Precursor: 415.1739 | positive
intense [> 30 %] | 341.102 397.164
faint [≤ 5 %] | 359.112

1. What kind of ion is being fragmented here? [M+H]+
2. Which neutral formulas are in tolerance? C17H33ClFN2O2PS (-1.6 ppm), C23H26O7 (-3.0 ppm), C19H23ClN8O (-4.1 ppm); 73 CHNOPSFCl formulas within 5 ppm
3. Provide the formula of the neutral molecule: C23H26O7
4. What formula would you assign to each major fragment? 397.164 C23H25O6+; 341.102 C19H17O6+
5. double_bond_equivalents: 11
6. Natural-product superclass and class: Shikimates and Phenylpropanoids; Xanthones; Plant xanthones
7. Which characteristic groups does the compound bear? phenol, alcohol, benzene ring, prenyl
8. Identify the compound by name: Garcinone C
9. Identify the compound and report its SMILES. CC(C)=CCc1c(O)cc2oc3cc(O)c(O)c(CCC(C)(C)O)c3c(=O)c2c1O
10. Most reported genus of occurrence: Garcinia
11. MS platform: Orbitrap ID-X
12. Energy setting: NCE 15
